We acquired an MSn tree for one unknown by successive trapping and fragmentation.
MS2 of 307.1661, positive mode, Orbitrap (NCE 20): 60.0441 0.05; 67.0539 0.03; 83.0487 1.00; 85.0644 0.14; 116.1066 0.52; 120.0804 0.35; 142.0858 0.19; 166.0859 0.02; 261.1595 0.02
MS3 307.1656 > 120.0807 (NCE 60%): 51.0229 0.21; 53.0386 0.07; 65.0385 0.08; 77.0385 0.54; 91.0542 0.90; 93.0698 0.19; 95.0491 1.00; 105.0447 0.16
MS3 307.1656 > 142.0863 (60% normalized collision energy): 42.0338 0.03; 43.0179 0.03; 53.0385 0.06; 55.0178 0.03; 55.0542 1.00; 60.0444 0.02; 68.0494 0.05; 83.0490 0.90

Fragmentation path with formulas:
C16H23N2O4+ -(C8H13NO4)-> C8H10N+
C16H23N2O4+ -(C9H11NO2)-> C7H12NO2+
adduct	[M+H]+
formula	C16H22N2O4
smiles	c1c(C)cccc1C(NC(=O)N(C)C1CCOCC1)C(=O)O
